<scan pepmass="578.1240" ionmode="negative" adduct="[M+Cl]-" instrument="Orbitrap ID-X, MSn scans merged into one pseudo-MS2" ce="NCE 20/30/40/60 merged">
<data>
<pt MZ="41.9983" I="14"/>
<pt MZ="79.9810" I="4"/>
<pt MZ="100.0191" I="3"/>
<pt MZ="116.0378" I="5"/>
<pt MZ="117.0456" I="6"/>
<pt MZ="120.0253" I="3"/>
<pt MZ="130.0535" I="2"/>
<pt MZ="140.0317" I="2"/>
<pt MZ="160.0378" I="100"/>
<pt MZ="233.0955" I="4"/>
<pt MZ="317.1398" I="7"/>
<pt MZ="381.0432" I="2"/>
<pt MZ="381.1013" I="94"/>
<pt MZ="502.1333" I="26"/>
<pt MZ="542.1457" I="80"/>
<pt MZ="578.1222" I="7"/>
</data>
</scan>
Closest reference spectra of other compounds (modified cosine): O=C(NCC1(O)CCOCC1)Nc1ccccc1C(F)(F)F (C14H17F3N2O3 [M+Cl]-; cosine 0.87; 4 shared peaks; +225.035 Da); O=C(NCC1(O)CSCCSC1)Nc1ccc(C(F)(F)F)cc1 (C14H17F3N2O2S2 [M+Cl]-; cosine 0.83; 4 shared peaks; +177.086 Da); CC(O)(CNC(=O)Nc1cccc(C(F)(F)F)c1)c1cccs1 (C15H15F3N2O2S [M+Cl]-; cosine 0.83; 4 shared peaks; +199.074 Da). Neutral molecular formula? C26H24F3N5O3S. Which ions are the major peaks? 542.1457 C26H23F3N5O3S-; 160.0378 C7H5F3N-; 117.0456 C7H5N2-; 100.0191 C7H2N-; 79.9810 H2NO2S-; 41.9983 CNO-. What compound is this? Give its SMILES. FC(F)(F)c1ccc(NC(=O)NCCCc2cc(-c3ccccc3)n(-c3ccc(S(N)(=O)=O)cc3)n2)cc1. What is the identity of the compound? PTUPB.
